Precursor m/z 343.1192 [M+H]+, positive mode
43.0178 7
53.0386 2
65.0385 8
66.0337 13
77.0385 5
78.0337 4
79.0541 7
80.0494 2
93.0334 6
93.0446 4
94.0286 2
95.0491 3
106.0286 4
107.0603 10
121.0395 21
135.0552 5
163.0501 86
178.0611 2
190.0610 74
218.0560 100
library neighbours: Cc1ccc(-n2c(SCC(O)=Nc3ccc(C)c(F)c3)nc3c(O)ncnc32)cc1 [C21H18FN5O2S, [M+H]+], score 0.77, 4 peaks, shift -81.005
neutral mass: 342.1128
formula: C17H15FN4O3
precursor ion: C17H16FN4O3+
fragments: 218.0560 C10H8N3O3+, 190.0610 C9H8N3O2+, 121.0395 C6H5N2O+, 107.0603 C6H7N2+, 66.0337 C4H4N+
diagnostic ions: 77.0385 = phenyl
smiles: Cc1ccc(F)c(NC(=O)Cn2cc(-c3nnc(C)o3)ccc2=O)c1
name: N-(2-FLUORO-5-METHYLPHENYL)-2-[5-(5-METHYL-1,3,4-OXADIAZOL-2-YL)-2-OXO-1,2-DIHYDROPYRIDIN-1-YL]ACETAMIDE
instrument: Orbitrap ID-X, MSn scans merged into one pseudo-MS2
collision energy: merged NCE 15/20/40/60
